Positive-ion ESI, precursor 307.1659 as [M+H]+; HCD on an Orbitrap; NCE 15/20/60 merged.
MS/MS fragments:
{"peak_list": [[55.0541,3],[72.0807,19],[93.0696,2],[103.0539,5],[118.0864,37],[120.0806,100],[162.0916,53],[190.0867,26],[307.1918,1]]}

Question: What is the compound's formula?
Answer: C16H22N2O4
Question: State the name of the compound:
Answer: acetyl-phenylalanylvaline
Question: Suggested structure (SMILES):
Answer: CC(=O)NC(Cc1ccccc1)C(=O)NC(C(=O)O)C(C)C
